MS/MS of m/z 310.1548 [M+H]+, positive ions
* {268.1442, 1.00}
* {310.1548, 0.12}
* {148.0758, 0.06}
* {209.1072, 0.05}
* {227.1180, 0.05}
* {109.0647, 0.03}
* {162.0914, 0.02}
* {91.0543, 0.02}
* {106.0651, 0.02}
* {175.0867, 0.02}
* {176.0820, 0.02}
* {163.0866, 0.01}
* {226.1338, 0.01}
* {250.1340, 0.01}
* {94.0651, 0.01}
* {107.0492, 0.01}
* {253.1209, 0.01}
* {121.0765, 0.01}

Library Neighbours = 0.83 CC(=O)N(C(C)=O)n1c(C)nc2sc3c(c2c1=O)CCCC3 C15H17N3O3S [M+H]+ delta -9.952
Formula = C18H19N3O2
Fragments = 268.1442 C16H18N3O+, 209.1072 C14H13N2+, 148.0758 C9H10NO+
Neutral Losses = C2H2O (ketene) to 268.1442
Class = Organoheterocyclic compounds / Azobenzenes
Smiles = CC(=O)N(C(C)=O)c1ccc(N=Nc2ccccc2C)cc1C
Name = Diacetazotol
Instrument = Orbitrap ID-X
Collision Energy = NCE 20
